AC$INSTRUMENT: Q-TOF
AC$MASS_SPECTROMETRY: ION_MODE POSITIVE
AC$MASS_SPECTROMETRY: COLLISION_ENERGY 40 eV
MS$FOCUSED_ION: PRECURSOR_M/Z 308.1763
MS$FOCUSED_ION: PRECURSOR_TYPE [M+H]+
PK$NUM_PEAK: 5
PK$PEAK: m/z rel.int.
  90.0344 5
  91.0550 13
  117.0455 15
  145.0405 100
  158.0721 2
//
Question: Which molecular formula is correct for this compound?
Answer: C19H21N3O
Question: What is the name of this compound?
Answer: N-methyl-N-(1-phenylbutan-2-yl)-1H-indazole-7-carboxamide
Question: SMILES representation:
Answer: CCC(Cc1ccccc1)N(C)C(=O)c1cccc2cn[nH]c12
